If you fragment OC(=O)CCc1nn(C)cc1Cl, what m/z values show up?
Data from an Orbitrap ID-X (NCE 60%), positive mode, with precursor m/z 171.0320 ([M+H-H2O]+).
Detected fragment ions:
129.0209 / 1.000 = C5H6ClN2+; 67.0413 / 0.508; 42.0336 / 0.257; 74.9992 / 0.212; 102.0101 / 0.194; 107.0600 / 0.178 = C6H7N2+; 87.9944 / 0.157; 80.0490 / 0.148 = C5H6N+; 101.0023 / 0.143; 54.0335 / 0.141; 52.0179 / 0.113; 75.9944 / 0.103; 143.0367 / 0.095 = C6H8ClN2+; 66.0335 / 0.090 = C4H4N+; 108.0677 / 0.088 = C6H8N2+; 60.9836 / 0.078.
